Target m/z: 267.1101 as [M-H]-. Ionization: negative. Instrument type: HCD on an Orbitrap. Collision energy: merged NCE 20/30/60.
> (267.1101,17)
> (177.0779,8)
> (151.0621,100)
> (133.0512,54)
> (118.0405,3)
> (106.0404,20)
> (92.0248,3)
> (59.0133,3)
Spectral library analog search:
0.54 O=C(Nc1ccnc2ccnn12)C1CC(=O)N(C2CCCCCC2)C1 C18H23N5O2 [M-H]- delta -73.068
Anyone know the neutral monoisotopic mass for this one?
268.1172
Molecular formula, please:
C11H16N4O4
What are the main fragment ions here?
177.0779 C8H9N4O-, 151.0621 C6H7N4O-, 106.0404 C5H4N3-, 92.0248 C4H2N3-
Count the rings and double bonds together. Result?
6
Chemical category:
Imidazodiazepines
What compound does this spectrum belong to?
pentostatin
Write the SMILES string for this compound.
OCC1OC(n2cnc3c2NC=NCC3O)CC1O
What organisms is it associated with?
Streptomyces antibioticus, Aspergillus nidulans
